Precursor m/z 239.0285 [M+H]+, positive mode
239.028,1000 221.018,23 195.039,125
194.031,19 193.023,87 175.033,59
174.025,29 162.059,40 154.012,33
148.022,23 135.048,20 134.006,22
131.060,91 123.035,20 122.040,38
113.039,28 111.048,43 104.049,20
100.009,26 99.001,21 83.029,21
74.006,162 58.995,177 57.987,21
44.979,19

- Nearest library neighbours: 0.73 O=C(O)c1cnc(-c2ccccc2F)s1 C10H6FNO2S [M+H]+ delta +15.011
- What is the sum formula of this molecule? C10H7FN2O2S
- Which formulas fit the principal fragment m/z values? 195.039 C9H8FN2S+; 193.023 C9H6FN2S+; 175.033 C9H7N2S+; 122.040 C7H5FN+; 111.048 C6H6FN+
- Enter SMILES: O=C(O)c1ccc(Nc2nccs2)cc1F
- Which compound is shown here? 2-fluoro-4-[(1,3-thiazol-2-yl)amino]benzoic acid
- Which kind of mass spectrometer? Orbitrap ID-X
- Collision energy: merged NCE 20/45/60
